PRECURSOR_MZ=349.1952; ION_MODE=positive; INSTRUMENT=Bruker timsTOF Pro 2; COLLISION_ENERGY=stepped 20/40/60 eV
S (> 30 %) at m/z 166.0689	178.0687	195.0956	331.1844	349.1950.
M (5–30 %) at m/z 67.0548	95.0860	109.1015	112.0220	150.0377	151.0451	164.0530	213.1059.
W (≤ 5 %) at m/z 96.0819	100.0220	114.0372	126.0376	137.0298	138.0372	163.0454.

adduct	[M+H]+
candidate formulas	C19H28N2O2S (+2.2 ppm), C11H24F4N6O2 (-5.1 ppm), C16H26F2N2O4 (+5.3 ppm), C16H24N6O3 (-8.8 ppm); 43 CHNOPSFCl formulas within 10 ppm
formula	C19H28N2O2S
fragments	331.1844 C19H27N2OS+; 195.0956 C10H15N2S+; 178.0687 C10H12NS+; 166.0689 C9H12NS+; 164.0530 C9H10NS+; 151.0451 C8H9NS+; 109.1015 C8H13+; 95.0860 C7H11+
rdbe	7
groups	amide, alcohol, piperidine, thiazole
smiles	N1(C(=O)CC2CC3CCC2C3)CCC(O)(Cc2nc(C)cs2)CC1
